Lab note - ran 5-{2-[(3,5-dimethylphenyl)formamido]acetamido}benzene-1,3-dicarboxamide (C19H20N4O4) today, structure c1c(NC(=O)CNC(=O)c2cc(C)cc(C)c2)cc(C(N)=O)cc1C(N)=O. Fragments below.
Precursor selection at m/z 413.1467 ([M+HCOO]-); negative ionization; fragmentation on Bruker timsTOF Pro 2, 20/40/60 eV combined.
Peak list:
Small peaks (≤ 5 %): 368.139
Mid-size peaks (5–30 %): 188.075	135.056	144.081	144.079
Big peaks (> 30 %): 367.141	178.063
CCS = 203.4
